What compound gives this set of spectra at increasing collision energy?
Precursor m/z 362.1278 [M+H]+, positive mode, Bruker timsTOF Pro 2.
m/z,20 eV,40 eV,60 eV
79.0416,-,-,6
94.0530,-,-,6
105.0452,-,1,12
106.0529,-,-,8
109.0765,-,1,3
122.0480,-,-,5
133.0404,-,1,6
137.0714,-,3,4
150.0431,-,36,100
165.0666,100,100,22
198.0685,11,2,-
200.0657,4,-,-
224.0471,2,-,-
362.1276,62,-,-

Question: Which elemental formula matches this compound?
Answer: C18H20ClN3O3
Question: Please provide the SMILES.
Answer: COc1ncc(C)cc1NC(=O)N1CCOC(c2ccc(Cl)cc2)C1
